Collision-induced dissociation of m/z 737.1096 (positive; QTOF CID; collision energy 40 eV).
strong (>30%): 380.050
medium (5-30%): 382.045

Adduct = [2M+Na]+
Formula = C17H15N3O2S2
